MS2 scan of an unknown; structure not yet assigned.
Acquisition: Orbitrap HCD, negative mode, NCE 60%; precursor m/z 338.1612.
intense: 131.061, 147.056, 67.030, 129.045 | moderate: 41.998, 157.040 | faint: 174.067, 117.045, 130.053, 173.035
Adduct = [M-H]-
Neutral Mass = 339.1695
Precursor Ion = C18H20N5O2-
Fragments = 147.056 C8H7N2O-; 131.061 C8H7N2-; 67.030 C3H3N2-
Diagnostic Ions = 41.998 = cyanate
Formula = C18H21N5O2
Rdbe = 11
Groups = amide; alcohol; pyridine; pyrazole
Smiles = O=C(Cc1c[nH]c2cccnc12)NC1CC(Cn2cccn2)CC1O
